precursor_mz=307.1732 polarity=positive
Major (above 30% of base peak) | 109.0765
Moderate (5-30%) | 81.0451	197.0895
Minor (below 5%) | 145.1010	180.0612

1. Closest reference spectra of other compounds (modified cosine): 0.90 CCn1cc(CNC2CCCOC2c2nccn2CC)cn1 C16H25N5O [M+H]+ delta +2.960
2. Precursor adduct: [M+H]+
3. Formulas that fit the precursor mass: C16H20F2N4 (+1.0 ppm), C18H26O2S (+1.9 ppm), C15H25ClF2N2 (-4.9 ppm); 20 CHNOPSFCl formulas within 10 ppm
4. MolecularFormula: C16H20F2N4
5. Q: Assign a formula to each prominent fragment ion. 197.0895 C10H11F2N2+, 109.0765 C6H9N2+, 81.0451 C4H5N2+
6. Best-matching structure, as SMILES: CCn1cc(CNC2CCN(c3c(F)cccc3F)C2)cn1
7. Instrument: Bruker timsTOF Pro 2
8. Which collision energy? 20 eV
9. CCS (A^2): 173.0
